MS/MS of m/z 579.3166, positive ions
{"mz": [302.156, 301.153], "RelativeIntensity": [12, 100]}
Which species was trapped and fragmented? [2M+Na]+
Mass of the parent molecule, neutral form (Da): 278.1630
What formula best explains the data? C15H22N2O3
PRECURSOR_FORMULA: C30H44N4NaO6+
Instrument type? Bruker timsTOF Pro 2
CE: 40 eV
CCS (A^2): 250.3
